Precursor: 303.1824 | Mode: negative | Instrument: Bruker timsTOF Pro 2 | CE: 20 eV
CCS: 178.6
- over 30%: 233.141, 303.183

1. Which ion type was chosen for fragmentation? [M-H]-
2. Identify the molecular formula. C16H24N4O2
3. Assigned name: 1-(2-methylpropanoyl)-N-{4H,5H,6H,7H-pyrazolo[1,5-a]pyridin-3-yl}pyrrolidine-2-carboxamide
4. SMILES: CC(C)C(=O)N1CCCC1C(=O)Nc1cnn2c1CCCC2
